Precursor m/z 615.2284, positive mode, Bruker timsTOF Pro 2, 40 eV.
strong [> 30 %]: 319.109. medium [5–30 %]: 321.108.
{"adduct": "[2M+Na]+", "formula": "C14H20N2O3S"}
